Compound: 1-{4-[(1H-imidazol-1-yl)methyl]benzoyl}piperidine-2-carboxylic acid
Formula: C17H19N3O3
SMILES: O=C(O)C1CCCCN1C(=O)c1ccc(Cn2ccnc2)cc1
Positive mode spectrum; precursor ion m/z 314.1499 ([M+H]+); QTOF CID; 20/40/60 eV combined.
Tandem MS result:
m/z 314.1502 (I 0.939) (C17H20N3O3+), m/z 246.1131 (I 0.893) (C14H16NO3+), m/z 218.1182 (I 0.161) (C13H16NO2+), m/z 203.0819 (I 0.106), m/z 202.1232 (I 0.315) (C13H16NO+), m/z 201.1144 (I 0.049) (C13H15NO+), m/z 200.1080 (I 0.059) (C13H14NO+), m/z 185.0717 (I 0.085) (C11H9N2O+), m/z 174.1273 (I 0.213) (C12H16N+), m/z 173.1205 (I 0.397) (C12H15N+), m/z 172.1123 (I 0.086) (C12H14N+), m/z 130.0668 (I 0.070) (C9H8N+), m/z 128.0705 (I 0.241) (C6H10NO2+), m/z 118.0419 (I 0.203), m/z 107.0496 (I 0.063) (C7H7O+), m/z 105.0704 (I 0.062), m/z 91.0546 (I 1.000) (C7H7+), m/z 90.0467 (I 0.226) (C7H6+), m/z 89.0385 (I 0.065) (C7H5+), m/z 82.0651 (I 0.163) (C5H8N+)
CCS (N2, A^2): 184.8
